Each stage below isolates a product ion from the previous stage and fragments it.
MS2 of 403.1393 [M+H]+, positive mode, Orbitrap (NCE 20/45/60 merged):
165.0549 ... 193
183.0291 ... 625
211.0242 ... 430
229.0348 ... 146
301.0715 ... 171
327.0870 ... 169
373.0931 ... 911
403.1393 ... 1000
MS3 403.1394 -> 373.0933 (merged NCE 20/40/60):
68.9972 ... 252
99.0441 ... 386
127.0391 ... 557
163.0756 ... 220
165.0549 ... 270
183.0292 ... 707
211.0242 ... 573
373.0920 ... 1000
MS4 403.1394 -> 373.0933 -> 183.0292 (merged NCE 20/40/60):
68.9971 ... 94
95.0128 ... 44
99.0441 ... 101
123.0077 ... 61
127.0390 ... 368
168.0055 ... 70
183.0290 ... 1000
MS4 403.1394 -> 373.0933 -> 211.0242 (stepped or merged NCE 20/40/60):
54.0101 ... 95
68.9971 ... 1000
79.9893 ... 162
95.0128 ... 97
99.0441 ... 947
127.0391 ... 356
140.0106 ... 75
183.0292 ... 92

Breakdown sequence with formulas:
C21H23O8+ -(C2H6)-> C19H17O8+
1. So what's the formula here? C21H22O8
2. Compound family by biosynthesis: Shikimates and Phenylpropanoids > Flavonoids > Flavones
3. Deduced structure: COc1ccc(-c2cc(=O)c3c(OC)c(OC)c(OC)c(OC)c3o2)cc1OC
4. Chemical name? Nobiletin
5. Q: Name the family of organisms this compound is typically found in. Rutaceae
